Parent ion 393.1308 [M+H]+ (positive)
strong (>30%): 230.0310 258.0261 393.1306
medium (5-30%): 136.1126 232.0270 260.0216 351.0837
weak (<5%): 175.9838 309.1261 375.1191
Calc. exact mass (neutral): 392.1228
Identify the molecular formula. C19H24N2O3S2
Annotated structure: CC(C)c1ccccc1NC(=O)C1CCCN(S(=O)(=O)c2cccs2)C1
MS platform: Bruker timsTOF Pro 2
Energy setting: 20 eV
Collision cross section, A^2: 185.7
